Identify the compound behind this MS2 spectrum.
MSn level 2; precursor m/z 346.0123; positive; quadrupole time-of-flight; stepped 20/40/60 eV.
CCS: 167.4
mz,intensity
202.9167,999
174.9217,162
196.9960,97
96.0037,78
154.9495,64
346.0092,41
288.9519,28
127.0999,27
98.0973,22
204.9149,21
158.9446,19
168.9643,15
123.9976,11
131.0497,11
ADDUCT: [M+H]+
FORMULA: C13H16BrNO3S
NAME: 2-(4-bromobenzenesulfonyl)-N-cyclopropyl-2-methylpropanamide
SMILES: CC(C)(C(=O)NC1CC1)S(=O)(=O)c1ccc(Br)cc1
